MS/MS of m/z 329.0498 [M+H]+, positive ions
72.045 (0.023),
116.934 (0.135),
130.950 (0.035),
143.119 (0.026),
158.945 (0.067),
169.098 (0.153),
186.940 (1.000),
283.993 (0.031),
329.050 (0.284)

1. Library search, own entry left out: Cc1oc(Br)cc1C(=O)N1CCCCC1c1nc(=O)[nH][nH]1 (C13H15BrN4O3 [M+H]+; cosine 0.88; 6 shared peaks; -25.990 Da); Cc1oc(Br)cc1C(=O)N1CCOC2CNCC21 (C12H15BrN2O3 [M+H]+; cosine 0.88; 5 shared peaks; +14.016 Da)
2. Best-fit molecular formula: C13H17BrN2O3
3. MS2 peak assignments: 186.940 C6H4BrO2+, 169.098 C8H13N2O2+, 158.945 C5H4BrO+, 130.950 C4H4Br+, 116.934 C3H2Br+
4. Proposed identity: 1-(5-bromo-2-methylfuran-3-carbonyl)-N,N-dimethylpyrrolidine-3-carboxamide
5. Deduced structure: Cc1oc(Br)cc1C(=O)N1CCC(C(=O)N(C)C)C1
6. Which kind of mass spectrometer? Bruker timsTOF Pro 2
7. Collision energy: 20/40/60 eV combined
8. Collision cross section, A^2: 164.8
